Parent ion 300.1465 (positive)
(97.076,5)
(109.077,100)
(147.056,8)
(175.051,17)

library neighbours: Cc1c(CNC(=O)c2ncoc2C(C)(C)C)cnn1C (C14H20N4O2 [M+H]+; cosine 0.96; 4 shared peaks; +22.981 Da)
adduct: [M+H]+
neutral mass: 299.1382
formula: C15H17N5O2
groups: amide, benzene ring, imidazole, pyrazole
smiles: Cc1c(CNC(=O)c2ccc3c(c2)[nH]c(=O)n3C)cnn1C
name: N-[(1,5-dimethyl-1H-pyrazol-4-yl)methyl]-1-methyl-2-oxo-2,3-dihydro-1H-1,3-benzodiazole-5-carboxamide
instrument: Bruker timsTOF Pro 2
collision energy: 40 eV
ccs: 180.8
